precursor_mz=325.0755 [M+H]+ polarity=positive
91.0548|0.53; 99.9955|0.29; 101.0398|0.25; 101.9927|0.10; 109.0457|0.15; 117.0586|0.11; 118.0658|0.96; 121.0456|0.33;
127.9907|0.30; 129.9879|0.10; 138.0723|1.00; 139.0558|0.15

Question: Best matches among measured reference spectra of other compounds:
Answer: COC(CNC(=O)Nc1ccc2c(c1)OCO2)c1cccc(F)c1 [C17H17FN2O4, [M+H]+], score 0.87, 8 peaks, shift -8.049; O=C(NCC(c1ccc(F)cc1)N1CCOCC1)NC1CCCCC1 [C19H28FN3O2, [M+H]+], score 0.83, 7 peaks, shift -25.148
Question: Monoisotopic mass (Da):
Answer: 324.0677
Question: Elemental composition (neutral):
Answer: C15H14ClFN2O3
Question: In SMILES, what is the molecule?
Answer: COC(=O)C(Cc1ccc(F)cc1)NC(=O)c1cc(Cl)c[nH]1
Question: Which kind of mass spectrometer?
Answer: Bruker timsTOF Pro 2
Question: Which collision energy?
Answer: 60 eV
Question: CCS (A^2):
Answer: 167.9
